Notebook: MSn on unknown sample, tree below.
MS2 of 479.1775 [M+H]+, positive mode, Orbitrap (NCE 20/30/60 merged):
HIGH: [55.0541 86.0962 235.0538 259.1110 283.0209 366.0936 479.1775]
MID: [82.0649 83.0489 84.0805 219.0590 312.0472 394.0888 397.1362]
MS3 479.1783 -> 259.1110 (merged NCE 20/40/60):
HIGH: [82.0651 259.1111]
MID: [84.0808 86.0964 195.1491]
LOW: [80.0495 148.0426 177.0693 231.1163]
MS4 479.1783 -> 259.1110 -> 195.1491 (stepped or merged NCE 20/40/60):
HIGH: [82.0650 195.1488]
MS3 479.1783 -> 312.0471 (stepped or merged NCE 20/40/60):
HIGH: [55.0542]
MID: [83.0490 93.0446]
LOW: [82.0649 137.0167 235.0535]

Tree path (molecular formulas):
C22H31N4O4S2+ -(C11H12N2OS)-> C11H19N2O3S+ -(O2S)-> C11H19N2O+
C22H31N4O4S2+ -(C10H17NO)-> C12H14N3O3S2+
Q: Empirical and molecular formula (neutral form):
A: C22H30N4O4S2
Q: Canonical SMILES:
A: Cc1sc(-c2noc(C3CCC3)n2)cc1S(=O)(=O)N1CCC(C(=O)N2CCCCC2)CC1
Q: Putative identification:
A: 1-{[5-(5-CYCLOBUTYL-1,2,4-OXADIAZOL-3-YL)-2-METHYLTHIOPHEN-3-YL]SULFONYL}-4-(PIPERIDINE-1-CARBONYL)PIPERIDINE
